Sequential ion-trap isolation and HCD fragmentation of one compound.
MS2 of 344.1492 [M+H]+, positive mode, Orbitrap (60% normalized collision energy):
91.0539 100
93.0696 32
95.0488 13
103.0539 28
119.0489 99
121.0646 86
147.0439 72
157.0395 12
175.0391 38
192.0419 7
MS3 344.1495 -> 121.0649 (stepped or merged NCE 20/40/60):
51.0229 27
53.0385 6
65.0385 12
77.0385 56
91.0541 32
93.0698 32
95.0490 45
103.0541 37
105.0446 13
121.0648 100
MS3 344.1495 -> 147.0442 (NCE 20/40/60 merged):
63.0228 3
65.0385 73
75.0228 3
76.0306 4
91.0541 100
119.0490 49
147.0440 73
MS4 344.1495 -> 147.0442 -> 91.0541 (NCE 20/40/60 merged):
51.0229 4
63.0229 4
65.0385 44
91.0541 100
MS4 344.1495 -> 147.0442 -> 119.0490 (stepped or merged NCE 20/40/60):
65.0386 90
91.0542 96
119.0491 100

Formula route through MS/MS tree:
C19H22NO5+ -(C11H13NO4)-> C8H9O+
C19H22NO5+ -(C10H15NO3)-> C9H7O2+ -(C2O2)-> C7H7+
C19H22NO5+ -(C10H15NO3)-> C9H7O2+ -(CO)-> C8H7O+
- Anyone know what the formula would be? C19H21NO5
- Identify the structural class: Cinnamic acids and derivatives
- Name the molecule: N-Trans-Sinapoyltyramine
- Enter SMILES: COc1cc(C=CC(=O)NCCc2ccc(O)cc2)cc(OC)c1O
